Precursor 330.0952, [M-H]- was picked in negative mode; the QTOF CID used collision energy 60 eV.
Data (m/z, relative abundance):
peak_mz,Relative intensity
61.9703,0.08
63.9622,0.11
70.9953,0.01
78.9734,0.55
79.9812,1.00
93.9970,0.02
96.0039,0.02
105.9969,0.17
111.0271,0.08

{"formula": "C13H21N3O3S2", "smiles": "O=C(c1csc(C)c1C)N1CCN(CCS(N)(=O)=O)CC1"}
